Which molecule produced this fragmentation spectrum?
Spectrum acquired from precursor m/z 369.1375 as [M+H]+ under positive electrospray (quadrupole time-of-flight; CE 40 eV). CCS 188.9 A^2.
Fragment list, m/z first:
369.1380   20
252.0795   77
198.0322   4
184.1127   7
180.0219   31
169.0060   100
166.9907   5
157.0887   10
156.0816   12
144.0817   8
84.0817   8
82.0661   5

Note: [M+H]+ assumed; M = 369.1375 - 1.0073 = 368.1302 Da.
Mass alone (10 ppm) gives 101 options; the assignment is C21H21ClN2O2, error +2.9 ppm, RDBE 12.
Major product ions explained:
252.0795 C13H15ClNO2+, loss of C8H7N
180.0219 C9H7ClNO+, loss of C12H15NO
169.0060 C8H6ClO2+, loss of C13H16N2
157.0887 C11H11N+, loss of C10H11ClNO2
156.0816 C11H10N+, loss of C10H12ClNO2
144.0817 C10H10N+, loss of C11H12ClNO2
84.0817 C5H10N+, loss of C16H12ClNO2; tetrahydropyridinium (piperidine type)
Which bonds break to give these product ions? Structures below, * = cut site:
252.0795 *C1CCN(Cc2c(Cl)cccc2C(=O)O)CC1
169.0060 *Cc1c(Cl)cccc1C(=O)O
84.0817 *C1CCN(*)CC1
Candidate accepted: C(c1c(Cl)cccc1C(=O)O)N1CCC(c2c[nH]c3ccccc23)CC1, C21H21ClN2O2.
